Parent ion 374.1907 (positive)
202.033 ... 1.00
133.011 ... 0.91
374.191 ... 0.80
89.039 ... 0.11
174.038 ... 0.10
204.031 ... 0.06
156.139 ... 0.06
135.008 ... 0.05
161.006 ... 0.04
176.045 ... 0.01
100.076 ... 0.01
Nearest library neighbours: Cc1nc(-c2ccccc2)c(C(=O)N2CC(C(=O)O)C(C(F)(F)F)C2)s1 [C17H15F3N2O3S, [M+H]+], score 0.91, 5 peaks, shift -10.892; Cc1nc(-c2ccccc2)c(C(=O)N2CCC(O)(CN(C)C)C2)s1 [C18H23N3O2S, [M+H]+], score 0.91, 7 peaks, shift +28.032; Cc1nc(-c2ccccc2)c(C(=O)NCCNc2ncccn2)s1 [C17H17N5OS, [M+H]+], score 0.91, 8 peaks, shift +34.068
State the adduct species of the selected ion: [M+H]+
MolecularFormula: C20H27N3O2S
Fragment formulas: 202.033 C11H8NOS+; 174.038 C10H8NS+; 156.139 C9H18NO+
Structure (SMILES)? C1(CNC(=O)c2sc(C)nc2-c2ccccc2)CN(CC(C)C)CCO1
Which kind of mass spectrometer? Bruker timsTOF Pro 2
CE: stepped 20/40/60 eV
CCS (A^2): 196.3
